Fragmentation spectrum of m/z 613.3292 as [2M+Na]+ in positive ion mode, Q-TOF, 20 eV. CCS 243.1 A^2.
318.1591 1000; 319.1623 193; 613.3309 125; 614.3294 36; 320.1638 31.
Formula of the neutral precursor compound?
C15H22FN3O2
Assign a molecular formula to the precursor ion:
C30H44F2N6NaO4+
Formula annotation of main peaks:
318.1591 C15H22FN3NaO2+
Count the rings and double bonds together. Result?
6
